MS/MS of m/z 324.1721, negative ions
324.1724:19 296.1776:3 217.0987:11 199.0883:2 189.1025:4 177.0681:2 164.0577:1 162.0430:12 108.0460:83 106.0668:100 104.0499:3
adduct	[M-H]-
candidate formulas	C12H23N9S (-1.0 ppm), C19H23N3O2 (+1.1 ppm), C15H29ClFNO3 (-8.1 ppm); 28 CHNOPSFCl formulas within 10 ppm
formula	C19H23N3O2
fragments	162.0430 C8H6N2O2-, 108.0460 C6H6NO-, 106.0668 C7H8N-
groups	amide, aniline nitrogen, benzene ring, pyridine, piperidine
smiles	C(=O)(c1cc(C)cc(O)n1)N1CCC(N(C)c2ccccc2)CC1
name	4-methyl-6-{4-[methyl(phenyl)amino]piperidine-1-carbonyl}pyridin-2-ol
instrument	Bruker timsTOF Pro 2
collision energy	40 eV
ccs	189.5
